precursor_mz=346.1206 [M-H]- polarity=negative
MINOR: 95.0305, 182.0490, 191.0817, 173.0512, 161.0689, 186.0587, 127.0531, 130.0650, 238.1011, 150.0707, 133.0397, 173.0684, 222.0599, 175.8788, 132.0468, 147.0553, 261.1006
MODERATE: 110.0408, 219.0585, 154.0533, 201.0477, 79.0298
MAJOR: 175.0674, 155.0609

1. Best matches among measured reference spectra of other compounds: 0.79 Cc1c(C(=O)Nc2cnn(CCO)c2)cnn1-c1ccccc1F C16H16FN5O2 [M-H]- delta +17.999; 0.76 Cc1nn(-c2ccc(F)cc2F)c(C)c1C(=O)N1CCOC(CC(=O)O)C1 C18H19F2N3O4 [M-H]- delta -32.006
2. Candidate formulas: C17H18FN3O4 (-0.7 ppm), C10H18FN9O2S (-2.7 ppm), C14H22ClN3O5 (+8.9 ppm); 78 CHNOPSFCl formulas within 10 ppm
3. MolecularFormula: C17H18FN3O4
4. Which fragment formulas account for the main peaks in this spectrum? 201.0477 C11H6FN2O-, 191.0817 C10H11N2O2-, 182.0490 C11H6N2O-, 175.0674 C10H8FN2-, 173.0512 C10H6FN2-, 155.0609 C10H7N2-, 95.0305 C6H4F-, 79.0298 C4H3N2-
5. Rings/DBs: 10
6. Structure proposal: Cc1c(C(=O)N2CCOC(CC(=O)O)C2)cnn1-c1ccccc1F
7. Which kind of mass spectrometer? Bruker timsTOF Pro 2
8. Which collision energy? 40 eV
9. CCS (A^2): 187.3
